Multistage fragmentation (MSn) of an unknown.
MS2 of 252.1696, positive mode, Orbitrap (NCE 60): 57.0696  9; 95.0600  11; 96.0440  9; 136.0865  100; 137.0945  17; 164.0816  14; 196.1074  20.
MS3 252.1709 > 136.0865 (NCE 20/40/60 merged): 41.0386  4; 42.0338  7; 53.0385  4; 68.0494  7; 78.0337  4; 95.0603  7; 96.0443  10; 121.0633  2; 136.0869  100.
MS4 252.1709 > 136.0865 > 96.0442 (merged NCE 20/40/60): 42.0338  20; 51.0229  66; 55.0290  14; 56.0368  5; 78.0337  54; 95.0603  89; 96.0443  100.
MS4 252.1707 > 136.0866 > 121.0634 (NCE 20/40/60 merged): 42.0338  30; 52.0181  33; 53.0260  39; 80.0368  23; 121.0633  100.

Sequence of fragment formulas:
C13H22N3O2+ -(C6H12O2)-> C7H10N3+ -(CH3)-> C6H7N3+
Name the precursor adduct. [M+H]+. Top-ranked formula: C13H21N3O2. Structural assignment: n12c(nnc1CC(C)(C)C)CCC(C(=O)OC)C2.
